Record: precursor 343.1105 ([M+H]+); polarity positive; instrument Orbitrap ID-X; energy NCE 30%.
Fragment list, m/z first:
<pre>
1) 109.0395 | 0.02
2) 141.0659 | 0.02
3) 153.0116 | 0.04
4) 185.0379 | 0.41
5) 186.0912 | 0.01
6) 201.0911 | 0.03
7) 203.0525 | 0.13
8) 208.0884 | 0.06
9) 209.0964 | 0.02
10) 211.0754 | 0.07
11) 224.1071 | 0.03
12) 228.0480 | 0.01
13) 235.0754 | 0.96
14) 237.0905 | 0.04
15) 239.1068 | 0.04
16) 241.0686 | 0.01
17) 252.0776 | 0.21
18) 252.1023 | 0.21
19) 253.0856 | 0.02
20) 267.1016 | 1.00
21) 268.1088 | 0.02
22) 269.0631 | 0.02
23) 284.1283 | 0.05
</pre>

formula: C18H18N2O3S
smiles: COC(=O)C1=C(C)NC(=S)NC1c1ccc(OC)c2ccccc12
